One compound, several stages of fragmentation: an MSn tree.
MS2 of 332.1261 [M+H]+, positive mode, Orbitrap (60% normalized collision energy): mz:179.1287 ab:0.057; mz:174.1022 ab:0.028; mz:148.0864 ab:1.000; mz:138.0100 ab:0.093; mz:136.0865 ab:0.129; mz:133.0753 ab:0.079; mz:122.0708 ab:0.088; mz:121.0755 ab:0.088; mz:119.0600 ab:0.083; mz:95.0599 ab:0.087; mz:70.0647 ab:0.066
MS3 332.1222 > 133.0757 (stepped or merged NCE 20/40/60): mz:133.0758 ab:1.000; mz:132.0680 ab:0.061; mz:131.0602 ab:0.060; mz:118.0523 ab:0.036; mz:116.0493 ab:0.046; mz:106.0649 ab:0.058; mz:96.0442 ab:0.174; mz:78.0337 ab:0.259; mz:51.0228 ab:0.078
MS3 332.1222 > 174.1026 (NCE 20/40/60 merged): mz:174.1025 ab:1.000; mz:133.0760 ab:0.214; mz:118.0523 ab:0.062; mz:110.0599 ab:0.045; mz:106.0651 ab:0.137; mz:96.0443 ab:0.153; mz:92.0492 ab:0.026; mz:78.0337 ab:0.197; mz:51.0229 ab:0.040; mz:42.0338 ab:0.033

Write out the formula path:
C16H19ClN5O+ -(C8H10ClN3O)-> C8H9N2+
C16H19ClN5O+ -(C6H7ClN2O)-> C10H12N3+
What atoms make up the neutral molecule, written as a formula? C16H18ClN5O
Give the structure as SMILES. Cc1ccc(N2CC(N(C)C(=O)Nc3ccccc3Cl)C2)nn1
